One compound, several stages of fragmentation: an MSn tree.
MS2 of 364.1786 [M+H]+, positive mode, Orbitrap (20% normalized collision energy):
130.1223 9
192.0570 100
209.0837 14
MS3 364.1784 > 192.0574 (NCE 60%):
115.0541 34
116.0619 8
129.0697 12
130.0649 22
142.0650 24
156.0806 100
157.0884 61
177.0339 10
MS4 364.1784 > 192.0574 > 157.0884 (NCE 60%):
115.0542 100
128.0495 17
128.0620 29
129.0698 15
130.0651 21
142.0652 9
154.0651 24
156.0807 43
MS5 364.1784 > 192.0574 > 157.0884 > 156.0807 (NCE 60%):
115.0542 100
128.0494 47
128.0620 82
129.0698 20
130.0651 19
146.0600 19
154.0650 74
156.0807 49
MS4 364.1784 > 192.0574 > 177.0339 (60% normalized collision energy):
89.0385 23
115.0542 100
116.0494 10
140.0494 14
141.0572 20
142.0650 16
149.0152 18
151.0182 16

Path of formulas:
C19H27ClN3O2+ -(C8H16N2O2)-> C11H11ClN+ -(Cl)-> C11H11N+ -(H)-> C11H10N+
C19H27ClN3O2+ -(C8H16N2O2)-> C11H11ClN+ -(CH3)-> C10H8ClN+
FORMULA	C19H26ClN3O2
SMILES	Cn1cc(CCNC(=O)NC2CCC(CO)CC2)c2ccc(Cl)cc21
